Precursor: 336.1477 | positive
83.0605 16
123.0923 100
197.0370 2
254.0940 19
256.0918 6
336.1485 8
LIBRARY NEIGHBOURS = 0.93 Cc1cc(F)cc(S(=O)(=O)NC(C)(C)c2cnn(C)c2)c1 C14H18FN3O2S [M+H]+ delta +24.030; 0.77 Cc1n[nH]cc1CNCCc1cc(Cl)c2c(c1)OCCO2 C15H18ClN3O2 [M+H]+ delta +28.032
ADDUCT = [M+H]+
FORMULA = C17H22ClN3O2
FRAGMENTS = 254.0940 C13H17ClNO2+, 123.0923 C7H11N2+, 83.0605 C4H7N2+
SMILES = n1(C)ccnc1C(CC)NCCc1cc(Cl)c2c(c1)OCCO2
INSTRUMENT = Bruker timsTOF Pro 2
COLLISION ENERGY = 20 eV
CCS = 174.3
